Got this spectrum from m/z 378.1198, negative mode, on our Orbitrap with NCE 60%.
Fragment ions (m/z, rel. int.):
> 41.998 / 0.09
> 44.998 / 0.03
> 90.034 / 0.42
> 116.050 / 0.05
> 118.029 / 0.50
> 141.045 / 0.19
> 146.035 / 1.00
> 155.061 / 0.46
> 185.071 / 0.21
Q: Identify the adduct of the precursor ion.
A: [M+HCOO]-
Q: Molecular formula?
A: C18H15N5O2
Q: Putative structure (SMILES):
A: c1cccc2nnn(CCNC(=O)c3c[nH]c4ccccc34)c(=O)c12
